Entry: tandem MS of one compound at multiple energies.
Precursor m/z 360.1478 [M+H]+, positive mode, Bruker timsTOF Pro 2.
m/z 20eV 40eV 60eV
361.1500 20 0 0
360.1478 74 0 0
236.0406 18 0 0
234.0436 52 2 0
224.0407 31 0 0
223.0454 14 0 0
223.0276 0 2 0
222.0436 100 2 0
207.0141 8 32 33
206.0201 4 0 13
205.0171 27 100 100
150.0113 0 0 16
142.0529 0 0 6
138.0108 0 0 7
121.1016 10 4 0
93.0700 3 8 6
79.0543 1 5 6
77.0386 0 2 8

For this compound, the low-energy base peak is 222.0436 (C10H9ClN3O+) and the high-energy base peak is 205.0171 (C10H6ClN2O+).
- MS2 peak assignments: 234.0436 C11H9ClN3O+, 222.0436 C10H9ClN3O+, 205.0171 C10H6ClN2O+
- Top-ranked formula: C19H22ClN3O2
- Please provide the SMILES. O=C(c1cn(-c2cccc(Cl)c2)cn1)N1CCC12CCC(CO)CC2
